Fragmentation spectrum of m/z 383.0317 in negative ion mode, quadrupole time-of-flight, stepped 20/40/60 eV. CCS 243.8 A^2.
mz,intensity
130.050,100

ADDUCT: [M-H]-
CANDIDATE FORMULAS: C15H14Cl2N4O4 (-0.6 ppm), C16H10Cl2N8 (-4.1 ppm), C19H13ClF4S (+7.1 ppm); 228 CHNOPSFCl formulas within 10 ppm
FORMULA: C15H14Cl2N4O4
PRECURSOR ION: C15H13Cl2N4O4-
GROUPS: carboxylic acid; urea; benzene ring; morpholine; pyrazole; aryl chloride
SMILES: O=C(O)C1CN(C(=O)Nc2ccn(-c3ccc(Cl)cc3Cl)n2)CCO1
NAME: 4-{[1-(2,4-dichlorophenyl)-1H-pyrazol-3-yl]carbamoyl}morpholine-2-carboxylic acid
